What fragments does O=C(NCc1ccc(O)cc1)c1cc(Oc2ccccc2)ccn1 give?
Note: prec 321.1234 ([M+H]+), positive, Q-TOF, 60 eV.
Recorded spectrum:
77.039; 47 / 107.049; 100 / 115.054; 68 / 152.050; 10 / 170.061; 56
